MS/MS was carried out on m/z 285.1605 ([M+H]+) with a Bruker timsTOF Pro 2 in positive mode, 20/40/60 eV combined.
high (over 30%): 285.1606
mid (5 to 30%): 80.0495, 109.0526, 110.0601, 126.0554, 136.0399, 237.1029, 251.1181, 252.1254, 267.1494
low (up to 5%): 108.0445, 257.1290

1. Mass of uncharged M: 284.1525
2. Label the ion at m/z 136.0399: C7H6NO2+
3. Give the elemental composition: C17H20N2O2
4. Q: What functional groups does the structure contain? amide; benzene ring; pyridine
5. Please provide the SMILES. CCc1cccc(CC)c1NC(=O)c1ccn(C)c(=O)c1
